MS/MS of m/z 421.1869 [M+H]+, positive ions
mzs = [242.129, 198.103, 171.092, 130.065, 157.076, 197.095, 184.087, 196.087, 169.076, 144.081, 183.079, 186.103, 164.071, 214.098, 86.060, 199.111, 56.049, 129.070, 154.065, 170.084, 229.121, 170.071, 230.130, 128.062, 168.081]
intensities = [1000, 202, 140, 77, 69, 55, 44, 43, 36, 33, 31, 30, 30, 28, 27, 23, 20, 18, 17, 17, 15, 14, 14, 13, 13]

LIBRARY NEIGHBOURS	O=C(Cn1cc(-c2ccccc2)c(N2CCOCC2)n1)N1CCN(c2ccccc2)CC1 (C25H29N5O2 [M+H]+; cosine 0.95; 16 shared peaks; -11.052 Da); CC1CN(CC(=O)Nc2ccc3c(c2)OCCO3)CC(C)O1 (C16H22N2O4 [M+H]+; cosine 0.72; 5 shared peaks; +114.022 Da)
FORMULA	C23H24N4O4
PRECURSOR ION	C23H25N4O4+
FRAGMENTS	242.129 C14H16N3O+, 198.103 C12H12N3+, 196.087 C12H10N3+, 184.087 C11H10N3+, 183.079 C11H9N3+, 169.076 C11H9N2+, 157.076 C10H9N2+, 130.065 C9H8N+
SMILES	O=C(Cn1cc(-c2ccccc2)c(N2CCOCC2)n1)Nc1ccc2c(c1)OCCO2
INSTRUMENT	Orbitrap ID-X
COLLISION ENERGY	NCE 60%
